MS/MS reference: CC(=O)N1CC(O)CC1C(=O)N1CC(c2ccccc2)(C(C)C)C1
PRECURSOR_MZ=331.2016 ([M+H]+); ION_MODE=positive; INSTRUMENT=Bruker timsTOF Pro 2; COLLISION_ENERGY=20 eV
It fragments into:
mz_values = [86.0604,128.0715,156.0663,176.1442,289.1918,331.2024];
intensity_values = [14,86,100,54,14,25];
label = ["C4H8NO+","C6H10NO2+","C7H10NO3+","C12H18N+","C17H25N2O2+","C19H27N2O3+"]
